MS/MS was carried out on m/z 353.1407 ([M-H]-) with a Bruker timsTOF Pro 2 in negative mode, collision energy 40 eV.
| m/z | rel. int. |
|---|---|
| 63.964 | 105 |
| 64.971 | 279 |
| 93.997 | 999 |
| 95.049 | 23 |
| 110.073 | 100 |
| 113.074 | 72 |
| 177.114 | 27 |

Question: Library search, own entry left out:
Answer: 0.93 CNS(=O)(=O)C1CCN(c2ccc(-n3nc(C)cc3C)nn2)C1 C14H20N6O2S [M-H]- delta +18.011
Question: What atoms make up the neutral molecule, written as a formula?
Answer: C14H22N6O3S
Question: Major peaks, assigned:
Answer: 93.997 CH4NO2S-, 64.971 HO2S-, 63.964 O2S-
Question: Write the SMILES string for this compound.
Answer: Cc1cc(N2CCCC(NS(=O)(=O)N(C)CCC#N)C2=O)n(C)n1
